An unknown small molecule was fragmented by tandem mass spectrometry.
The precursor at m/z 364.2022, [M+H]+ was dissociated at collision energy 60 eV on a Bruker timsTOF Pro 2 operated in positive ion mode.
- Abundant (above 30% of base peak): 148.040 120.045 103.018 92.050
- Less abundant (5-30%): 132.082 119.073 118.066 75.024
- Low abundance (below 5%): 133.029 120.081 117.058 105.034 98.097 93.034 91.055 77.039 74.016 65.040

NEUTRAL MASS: 363.1947
FORMULA: C22H25N3O2
GROUPS: amide; aniline nitrogen; benzene ring; piperidine
SMILES: C1CC(CN2CCc3ccccc32)CCN1C(=O)c1cccc(C(N)=O)c1
